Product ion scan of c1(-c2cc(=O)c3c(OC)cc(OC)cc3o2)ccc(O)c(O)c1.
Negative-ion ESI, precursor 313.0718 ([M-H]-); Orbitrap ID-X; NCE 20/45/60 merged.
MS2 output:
major [30-100%] | 133.0288, 313.0718
moderate [5-30%] | 255.0289, 269.0446, 283.0239, 297.0397, 298.0476
minor [0-5%] | 132.0210, 165.0185, 227.0341, 268.0367, 270.0526, 282.0161
